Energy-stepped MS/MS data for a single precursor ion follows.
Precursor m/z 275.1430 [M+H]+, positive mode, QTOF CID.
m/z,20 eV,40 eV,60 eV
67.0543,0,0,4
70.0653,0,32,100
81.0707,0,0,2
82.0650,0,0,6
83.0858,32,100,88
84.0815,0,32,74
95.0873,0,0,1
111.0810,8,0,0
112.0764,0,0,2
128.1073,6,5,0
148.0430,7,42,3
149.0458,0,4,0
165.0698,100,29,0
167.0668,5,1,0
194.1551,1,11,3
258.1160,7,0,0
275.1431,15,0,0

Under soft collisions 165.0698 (C5H13N2O2S+) leads; under hard collisions 70.0653 (C4H8N+) leads.
Fragments: 194.1551 C12H20NO+, 165.0698 C5H13N2O2S+, 148.0430 C5H10NO2S+, 84.0815 C5H10N+, 83.0858 C6H11+, 70.0653 C4H8N+
Formula: C12H22N2O3S
Smiles: NS(=O)(=O)CC1CCCN1C(=O)C1CCCCC1
Name: (1-cyclohexanecarbonylpyrrolidin-2-yl)methanesulfonamide
